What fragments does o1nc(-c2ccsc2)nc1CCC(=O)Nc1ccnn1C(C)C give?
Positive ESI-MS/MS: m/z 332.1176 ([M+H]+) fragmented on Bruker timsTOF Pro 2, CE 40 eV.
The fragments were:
84.056	25	C3H6N3+
96.056	2	C4H6N3+
100.022	13
110.035	2	C4H4N3O+
120.056	61	C6H6N3+
125.017	17	C5H5N2S+
136.022	44
138.067	92	C6H8N3O+
145.051	2
148.051	5	C7H6N3O+
151.033	7	C7H7N2S+
161.018	2	C8H5N2S+
162.001	3	C8H4NOS+
166.062	25
179.028	100	C8H7N2OS+
207.023	3	C9H7N2O2S+
CCS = 172.4
